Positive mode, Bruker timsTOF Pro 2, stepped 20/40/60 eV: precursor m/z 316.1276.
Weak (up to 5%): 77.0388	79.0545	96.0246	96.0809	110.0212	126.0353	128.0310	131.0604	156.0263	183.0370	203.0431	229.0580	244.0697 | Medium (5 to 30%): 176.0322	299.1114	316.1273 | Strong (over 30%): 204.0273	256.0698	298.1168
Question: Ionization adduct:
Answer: [M+H]+
Question: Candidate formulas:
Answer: C7H16F3N9S (+0.6 ppm), C15H20F2NO2P (+1.1 ppm), C14H16F3N3O2 (+2.7 ppm); 43 CHNOPSFCl formulas within 10 ppm
Question: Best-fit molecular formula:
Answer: C14H16F3N3O2
Question: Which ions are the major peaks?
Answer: 298.1168 C14H15F3N3O+, 256.0698 C11H9F3N3O+, 204.0273 C8H5F3NO2+
Question: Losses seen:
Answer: H2O (water) to 298.1168
Question: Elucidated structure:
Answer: NC12CCC1CN(C(=O)c1cccn(CC(F)(F)F)c1=O)C2
